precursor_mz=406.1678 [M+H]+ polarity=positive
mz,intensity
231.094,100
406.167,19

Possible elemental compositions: C22H20FN5O2 (+1.0 ppm), C11H28FN7O4S2 (-5.7 ppm), C15H25F2N7S2 (+6.0 ppm); 119 CHNOPSFCl formulas within 10 ppm. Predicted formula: C22H20FN5O2. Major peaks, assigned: 231.094 C13H12FN2O+. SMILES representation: c1(CNC(=O)c2cnn(-c3ccc(F)cc3)c2C(C)C)nc(-c2ccccc2)no1. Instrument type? Bruker timsTOF Pro 2. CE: 20 eV. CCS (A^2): 205.9.
